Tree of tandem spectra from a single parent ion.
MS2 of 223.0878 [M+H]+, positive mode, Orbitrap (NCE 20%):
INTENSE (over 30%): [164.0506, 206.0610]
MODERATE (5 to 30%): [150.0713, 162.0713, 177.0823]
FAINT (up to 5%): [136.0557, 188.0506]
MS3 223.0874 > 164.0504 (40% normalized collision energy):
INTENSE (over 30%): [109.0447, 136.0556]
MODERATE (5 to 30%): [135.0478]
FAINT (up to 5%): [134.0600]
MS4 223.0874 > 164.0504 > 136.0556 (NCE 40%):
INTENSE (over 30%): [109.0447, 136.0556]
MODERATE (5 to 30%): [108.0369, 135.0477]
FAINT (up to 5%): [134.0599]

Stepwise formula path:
C11H12FN2O2+ -(C2H5NO)-> C9H7FNO+ -(CO)-> C8H7FN+
{"formula": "C11H11FN2O2", "smiles": "NC(Cc1c[nH]c2cc(F)ccc12)C(=O)O", "name": "6-Fluoro-DL-tryptophan"}
